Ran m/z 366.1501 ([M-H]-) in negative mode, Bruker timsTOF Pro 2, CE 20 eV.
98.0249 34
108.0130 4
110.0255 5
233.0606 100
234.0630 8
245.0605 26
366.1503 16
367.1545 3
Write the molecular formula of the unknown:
C17H25N3O4S
Precursor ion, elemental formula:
C17H24N3O4S-
Fragment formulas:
110.0255 C5H4NO2-, 108.0130 C2H6NO2S-, 98.0249 C4H4NO2-
What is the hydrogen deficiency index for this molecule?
7
Groups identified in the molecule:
amide, lactam, sulfonamide, benzene ring
Structure, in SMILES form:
CCS(=O)(=O)NCCNC(=O)C1CC(=O)N(c2cccc(C)c2C)C1
